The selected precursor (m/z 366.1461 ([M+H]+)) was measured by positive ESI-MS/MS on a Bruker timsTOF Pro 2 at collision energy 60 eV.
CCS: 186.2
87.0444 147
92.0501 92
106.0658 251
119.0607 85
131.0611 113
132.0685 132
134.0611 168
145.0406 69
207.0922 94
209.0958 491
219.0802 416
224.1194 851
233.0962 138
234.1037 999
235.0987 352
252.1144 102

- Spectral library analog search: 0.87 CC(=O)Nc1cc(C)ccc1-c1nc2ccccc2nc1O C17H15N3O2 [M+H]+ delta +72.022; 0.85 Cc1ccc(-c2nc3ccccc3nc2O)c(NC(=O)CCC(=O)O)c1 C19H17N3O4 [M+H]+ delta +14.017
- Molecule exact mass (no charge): 365.1376
- Formula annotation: C20H19N3O4
- RDB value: 13
- SMILES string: Cc1ccc(-c2nc3ccccc3nc2O)c(NC(=O)CCCC(=O)O)c1
